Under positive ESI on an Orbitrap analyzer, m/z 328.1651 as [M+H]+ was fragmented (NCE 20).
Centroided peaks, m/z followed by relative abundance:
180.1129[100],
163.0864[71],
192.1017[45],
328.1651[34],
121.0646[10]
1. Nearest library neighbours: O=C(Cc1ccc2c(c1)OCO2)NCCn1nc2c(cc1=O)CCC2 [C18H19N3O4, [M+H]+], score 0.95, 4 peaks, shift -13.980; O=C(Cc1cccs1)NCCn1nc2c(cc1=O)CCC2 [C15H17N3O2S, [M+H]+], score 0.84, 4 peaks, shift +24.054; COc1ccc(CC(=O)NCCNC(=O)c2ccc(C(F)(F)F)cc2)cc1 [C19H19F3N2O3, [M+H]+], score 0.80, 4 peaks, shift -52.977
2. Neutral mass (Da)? 327.1583
3. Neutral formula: C18H21N3O3
4. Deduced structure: COc1ccccc1CC(=O)NCCn1nc(C2CC2)ccc1=O
